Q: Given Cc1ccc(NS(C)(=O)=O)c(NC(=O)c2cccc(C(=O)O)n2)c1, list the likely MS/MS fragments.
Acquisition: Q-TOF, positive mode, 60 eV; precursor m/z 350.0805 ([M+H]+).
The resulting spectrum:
94.0661 [12]; 105.0215 [11]; 121.0765 [19]; 133.0763 [9]; 149.0713 [33]; 170.0841 [22]; 183.0921 [66]; 198.1025 [32]; 206.0718 [24]; 207.0791 [15]; 208.0874 [100]; 210.1032 [17]
Collision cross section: 182.0
